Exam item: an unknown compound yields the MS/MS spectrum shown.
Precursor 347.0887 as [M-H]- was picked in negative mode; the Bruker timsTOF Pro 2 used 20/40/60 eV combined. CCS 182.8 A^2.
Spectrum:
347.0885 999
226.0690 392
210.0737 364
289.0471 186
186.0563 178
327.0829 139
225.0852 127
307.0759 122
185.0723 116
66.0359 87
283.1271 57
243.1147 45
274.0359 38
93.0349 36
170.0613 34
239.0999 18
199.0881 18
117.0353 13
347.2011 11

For [M-H]- the neutral molecule weighs 347.0887 + 1.0073 = 348.0960.
Got 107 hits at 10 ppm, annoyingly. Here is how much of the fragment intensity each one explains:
C12H12F4N6O2 +0.5 ppm, 89%
C14H18F2N2O4S +1.3 ppm, 100%
C10H23ClFN4O2PS +2.3 ppm, 93%
C10H17FN8OS2 +2.6 ppm, 90%
C9H22ClFN6OS2 -2.7 ppm, 88%
With C14H18F2N2O4S, the peak at m/z 307.0759 becomes C14H15N2O4S-; with C10H23ClFN4O2PS it stays unassigned.
The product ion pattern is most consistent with C14H18F2N2O4S (mass error +1.3 ppm, RDBE 6).
Consistent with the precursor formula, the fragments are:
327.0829 C14H16FN2O4S-, loss of hydrogen fluoride (FH)
307.0759 C14H15N2O4S-, loss of F2H2
289.0471 C11H11F2N2O3S-, loss of C3H6O
274.0359 C11H10F2NO3S-, loss of C3H7NO
210.0737 C11H10F2NO-, loss of C3H7NO3S
The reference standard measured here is 4-[(3R,4S)-3,4-difluoropyrrolidine-1-carbonyl]-N-(2-hydroxypropyl)benzene-1-sulfonamide, C14H18F2N2O4S, OC(C)CNS(=O)(=O)c1ccc(C(=O)N2CC(F)C(F)C2)cc1.
